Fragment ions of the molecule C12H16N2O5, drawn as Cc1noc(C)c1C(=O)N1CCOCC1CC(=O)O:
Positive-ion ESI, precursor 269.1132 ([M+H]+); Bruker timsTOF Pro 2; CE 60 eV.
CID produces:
intense [30-100%]: 82.0292 [C4H4NO+]. moderate [5-30%]: 81.0452 [C4H5N2+]; 86.0604 [C4H8NO+]. faint [0-5%]: 124.0393 [C6H6NO2+].
